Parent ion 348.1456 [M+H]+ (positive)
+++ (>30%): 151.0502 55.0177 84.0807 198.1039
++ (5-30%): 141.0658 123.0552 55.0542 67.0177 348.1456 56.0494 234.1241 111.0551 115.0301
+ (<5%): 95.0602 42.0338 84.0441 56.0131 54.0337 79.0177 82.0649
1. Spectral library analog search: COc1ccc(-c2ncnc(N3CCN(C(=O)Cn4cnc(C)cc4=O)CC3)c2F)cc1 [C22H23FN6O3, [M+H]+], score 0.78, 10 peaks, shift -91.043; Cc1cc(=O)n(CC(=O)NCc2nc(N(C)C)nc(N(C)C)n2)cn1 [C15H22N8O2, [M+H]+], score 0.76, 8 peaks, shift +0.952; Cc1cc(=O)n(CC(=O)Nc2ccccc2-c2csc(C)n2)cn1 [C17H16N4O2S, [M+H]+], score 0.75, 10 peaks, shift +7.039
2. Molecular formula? C16H18FN5O3
3. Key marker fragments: 84.0807 = tetrahydropyridinium (piperidine type)
4. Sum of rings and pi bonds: 10
5. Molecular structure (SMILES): Cc1cc(=O)n(CC(=O)N2CCC(Oc3ncc(F)cn3)CC2)cn1
6. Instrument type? Orbitrap ID-X, MSn scans merged into one pseudo-MS2
7. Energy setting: stepped or merged NCE 15/20/30/40/60
